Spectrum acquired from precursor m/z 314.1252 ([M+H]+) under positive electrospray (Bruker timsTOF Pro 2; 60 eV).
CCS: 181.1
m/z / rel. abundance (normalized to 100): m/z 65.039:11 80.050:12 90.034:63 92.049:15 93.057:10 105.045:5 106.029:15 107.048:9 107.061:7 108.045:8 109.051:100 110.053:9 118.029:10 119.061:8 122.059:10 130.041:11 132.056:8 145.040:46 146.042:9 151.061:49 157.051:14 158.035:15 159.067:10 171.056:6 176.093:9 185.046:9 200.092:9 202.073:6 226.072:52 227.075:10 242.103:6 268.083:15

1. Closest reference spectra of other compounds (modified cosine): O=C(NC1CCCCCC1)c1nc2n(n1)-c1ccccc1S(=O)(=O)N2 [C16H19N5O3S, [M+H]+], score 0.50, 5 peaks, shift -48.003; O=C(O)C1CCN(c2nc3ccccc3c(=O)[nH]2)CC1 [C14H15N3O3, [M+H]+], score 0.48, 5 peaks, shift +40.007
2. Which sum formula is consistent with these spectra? C15H15N5O3
3. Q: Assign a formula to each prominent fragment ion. 226.072 C11H8N5O+; 151.061 C6H7N4O+; 109.051 C4H5N4+; 106.029 C6H4NO+; 90.034 C6H4N+
4. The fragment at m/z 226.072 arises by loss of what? C4H8O2
5. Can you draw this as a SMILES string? CCOC(=O)Nc1ccc(Oc2cc(C)nc3ncnn23)cc1
